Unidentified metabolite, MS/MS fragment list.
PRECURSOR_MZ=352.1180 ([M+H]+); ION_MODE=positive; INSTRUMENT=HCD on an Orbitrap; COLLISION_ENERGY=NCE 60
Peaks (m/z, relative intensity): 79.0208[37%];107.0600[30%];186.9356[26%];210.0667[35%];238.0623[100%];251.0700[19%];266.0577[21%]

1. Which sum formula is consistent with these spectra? C20H17NO5
2. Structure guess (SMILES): CCOC(=O)c1c(-c2ccc(OC)cc2)oc2ccc(OCC#N)cc12
